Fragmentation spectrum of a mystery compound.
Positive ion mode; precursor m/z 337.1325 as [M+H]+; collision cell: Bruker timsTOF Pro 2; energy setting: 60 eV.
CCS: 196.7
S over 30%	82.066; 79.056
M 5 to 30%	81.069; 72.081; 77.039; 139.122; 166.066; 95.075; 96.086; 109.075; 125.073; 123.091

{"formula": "C17H21ClN2O3", "smiles": "CC(C)(Oc1ccc(Cl)cc1)C(=O)N1C2CCC1CC(=O)NC2", "name": "9-[2-(4-chlorophenoxy)-2-methylpropanoyl]-3,9-diazabicyclo[4.2.1]nonan-4-one"}
